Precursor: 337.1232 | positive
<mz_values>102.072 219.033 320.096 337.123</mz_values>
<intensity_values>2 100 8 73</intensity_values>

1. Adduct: [M+H]+
2. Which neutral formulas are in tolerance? C14H25O5PS (-0.3 ppm), C9H17F5N6S (+1.1 ppm), C16H18ClFN4O (+1.8 ppm), C8H16F4N6O4 (-3.0 ppm), C10H21N6O3PS (+7.7 ppm); 76 CHNOPSFCl formulas within 10 ppm
3. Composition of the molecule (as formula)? C16H18ClFN4O
4. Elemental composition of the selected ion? C16H19ClFN4O+
5. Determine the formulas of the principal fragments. 320.096 C16H16ClFN3O+, 219.033 C11H8ClN2O+
6. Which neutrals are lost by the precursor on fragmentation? H3N (ammonia) to 320.096
7. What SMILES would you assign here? Cn1cc(C(=O)NCC2CC(F)CN2)c(-c2ccccc2Cl)n1
8. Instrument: Bruker timsTOF Pro 2
9. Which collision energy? 20 eV
10. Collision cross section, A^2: 176.8
